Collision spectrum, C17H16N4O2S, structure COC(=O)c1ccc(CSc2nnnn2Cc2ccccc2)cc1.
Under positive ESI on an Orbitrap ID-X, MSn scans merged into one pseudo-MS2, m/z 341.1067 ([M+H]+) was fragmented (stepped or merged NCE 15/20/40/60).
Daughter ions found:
    Peak m/z       Height          ion
     91.0541          100        C7H7+
     65.0385           45
    121.0648           22       C8H9O+
    149.0598           18      C9H9O2+
    341.1077           11 C17H17N4O2S+
    327.0923            9 C16H15N4O2S+
     90.0463            7        C7H6+
     78.0463            6        C6H6+
     63.0228            5
     51.0229            5
    309.0817            4  C16H13N4OS+
     89.0384            3        C7H5+
     95.0490            3       C6H7O+
     77.0384            3        C6H5+
    118.0412            3       C8H6O+
     41.0386            3
    149.0057            2      C8H5OS+
